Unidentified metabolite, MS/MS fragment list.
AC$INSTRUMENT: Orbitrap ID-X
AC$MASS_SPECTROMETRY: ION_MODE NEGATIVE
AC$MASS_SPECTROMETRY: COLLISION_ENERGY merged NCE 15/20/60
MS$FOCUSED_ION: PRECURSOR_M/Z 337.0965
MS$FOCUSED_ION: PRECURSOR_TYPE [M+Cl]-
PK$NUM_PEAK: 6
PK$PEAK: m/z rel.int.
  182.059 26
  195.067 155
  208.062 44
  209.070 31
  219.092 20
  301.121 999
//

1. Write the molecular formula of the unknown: C17H14N6
2. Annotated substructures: benzene ring; pyridine; pyrimidine
3. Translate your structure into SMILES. c1ccc(-c2cc(NCc3cccnc3)n3ncnc3n2)cc1
